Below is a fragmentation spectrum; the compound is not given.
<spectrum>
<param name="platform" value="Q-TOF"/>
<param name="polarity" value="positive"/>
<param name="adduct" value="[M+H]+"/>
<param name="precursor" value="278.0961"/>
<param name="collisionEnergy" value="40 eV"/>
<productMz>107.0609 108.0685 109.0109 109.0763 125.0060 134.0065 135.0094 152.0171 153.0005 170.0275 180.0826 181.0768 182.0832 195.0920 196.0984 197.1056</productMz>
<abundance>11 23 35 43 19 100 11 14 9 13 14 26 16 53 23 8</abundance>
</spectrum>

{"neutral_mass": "277.0885", "precursor_ion": "C13H16N3O2S+", "fragments": "170.0275 C7H8NO2S+; 152.0171 C7H6NOS+; 134.0065 C7H4NS+; 125.0060 C6H5OS+; 109.0763 C6H9N2+; 109.0109 C6H5S+; 108.0685 C6H8N2+; 107.0609 C6H7N2+", "formula": "C13H15N3O2S", "rdbe": "8", "groups": "primary amine; aniline nitrogen; sulfonamide; benzene ring; pyridine", "smiles": "Cc1ccncc1NS(=O)(=O)c1ccccc1CN"}
